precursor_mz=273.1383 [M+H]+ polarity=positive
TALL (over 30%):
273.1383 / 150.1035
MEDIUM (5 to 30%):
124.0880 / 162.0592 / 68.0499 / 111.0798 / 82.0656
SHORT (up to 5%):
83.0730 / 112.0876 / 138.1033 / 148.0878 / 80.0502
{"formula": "C11H20N4O2S", "fragments": "162.0592 C6H12NO2S+; 150.1035 C8H12N3+; 124.0880 C6H10N3+; 82.0656 C5H8N+; 68.0499 C4H6N+", "smiles": "CCc1nc2n(n1)CC(NCCS(C)(=O)=O)CC2", "instrument": "Bruker timsTOF Pro 2", "collision_energy": "20/40/60 eV combined", "ccs": "154.6"}
